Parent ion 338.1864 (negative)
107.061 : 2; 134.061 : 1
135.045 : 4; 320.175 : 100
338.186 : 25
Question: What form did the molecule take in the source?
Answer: [M-H]-
Question: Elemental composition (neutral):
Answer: C20H25N3O2
Question: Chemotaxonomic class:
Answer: Benzenoids > Benzene and substituted derivatives > Anilides
Question: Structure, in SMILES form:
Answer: Cc1ccc(C(=O)NCCCCCC(=O)Nc2ccccc2N)cc1
Question: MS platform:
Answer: Orbitrap ID-X
Question: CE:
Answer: NCE 20%
